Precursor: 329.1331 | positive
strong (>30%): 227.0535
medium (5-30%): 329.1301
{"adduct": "[M+H]+", "candidate_formulas": "C13H15F3N6O (-0.4 ppm), C13H23F2O5P (+2.2 ppm), C15H19ClF2N4 (-2.5 ppm), C18H20N2O2S (+3.9 ppm), C12H25O8P (-8.8 ppm); 58 CHNOPSFCl formulas within 10 ppm", "formula": "C18H20N2O2S", "smiles": "CC(=O)NCCNC(=O)c1ccc(C)cc1Sc1ccccc1", "instrument": "Bruker timsTOF Pro 2", "collision_energy": "20 eV"}
